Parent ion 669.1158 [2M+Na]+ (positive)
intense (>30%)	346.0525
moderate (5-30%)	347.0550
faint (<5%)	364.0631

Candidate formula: C15H14FNO4S. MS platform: Bruker timsTOF Pro 2. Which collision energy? 40 eV. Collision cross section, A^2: 235.9.
